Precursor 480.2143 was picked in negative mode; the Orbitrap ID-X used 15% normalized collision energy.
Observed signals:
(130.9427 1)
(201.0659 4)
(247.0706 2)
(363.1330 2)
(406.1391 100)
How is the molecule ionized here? [M-H]-. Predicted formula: C26H31N3O6. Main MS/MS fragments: 406.1391 C22H20N3O5-. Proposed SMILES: CC(NC(=O)C1Cc2ccccc2CN1C(=O)OC(C)(C)C)C(=O)Nc1ccc2c(c1)OCCO2.
